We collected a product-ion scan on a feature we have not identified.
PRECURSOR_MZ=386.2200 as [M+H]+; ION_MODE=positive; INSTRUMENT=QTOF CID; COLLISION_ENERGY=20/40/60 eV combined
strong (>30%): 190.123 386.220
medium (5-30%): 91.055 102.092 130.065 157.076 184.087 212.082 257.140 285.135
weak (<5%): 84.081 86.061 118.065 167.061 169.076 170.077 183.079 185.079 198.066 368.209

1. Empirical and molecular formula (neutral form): C20H27N5O3
2. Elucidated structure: CN(C)C(=O)Cn1cc(NC(=O)C(c2ccccc2)N2CCC(O)CC2)cn1
